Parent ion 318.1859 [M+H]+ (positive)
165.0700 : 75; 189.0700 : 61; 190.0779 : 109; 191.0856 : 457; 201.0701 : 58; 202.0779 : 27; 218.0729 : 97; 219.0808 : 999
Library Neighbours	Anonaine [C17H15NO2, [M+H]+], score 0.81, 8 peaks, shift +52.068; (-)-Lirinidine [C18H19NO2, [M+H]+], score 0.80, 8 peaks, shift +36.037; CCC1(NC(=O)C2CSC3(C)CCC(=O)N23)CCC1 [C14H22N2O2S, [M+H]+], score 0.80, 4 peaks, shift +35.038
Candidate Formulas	C14H25ClFN5 (+1.2 ppm), C22H23NO (+2.1 ppm), C14H27F4NS (-4.4 ppm); 11 CHNOPSFCl formulas within 5 ppm
Formula	C22H23NO
Name	(E/Z)-BCI
Smiles	O=C1C(=Cc2ccccc2)C(NC2CCCCC2)c2ccccc21
Instrument	Orbitrap ID-X
Collision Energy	stepped or merged NCE 15/20/60
